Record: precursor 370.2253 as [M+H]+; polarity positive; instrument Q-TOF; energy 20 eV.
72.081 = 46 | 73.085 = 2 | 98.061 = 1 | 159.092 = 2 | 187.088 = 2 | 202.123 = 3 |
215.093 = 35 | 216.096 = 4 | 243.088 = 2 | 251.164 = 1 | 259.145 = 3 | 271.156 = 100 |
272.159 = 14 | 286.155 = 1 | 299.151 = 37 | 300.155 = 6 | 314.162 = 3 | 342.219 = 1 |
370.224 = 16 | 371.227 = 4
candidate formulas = C20H27N5O2 (+4.2 ppm), C16H32FNO7 (+4.7 ppm), C17H31ClF3N3 (+5.9 ppm), C15H27F4N5O (+7.7 ppm), C17H33F2NO3S (+8.4 ppm); 34 CHNOPSFCl formulas within 10 ppm
formula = C20H27N5O2
fragments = 314.162 C16H20N5O2+, 299.151 C16H19N4O2+, 271.156 C15H19N4O+, 215.093 C11H11N4O+, 72.081 C4H10N+
smiles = CC(C)(C)n1cc(C(=O)NC(Cc2ccccc2)C(=O)N2CCCC2)nn1
name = 1-tert-butyl-N-[1-oxo-3-phenyl-1-(pyrrolidin-1-yl)propan-2-yl]-1H-1,2,3-triazole-4-carboxamide
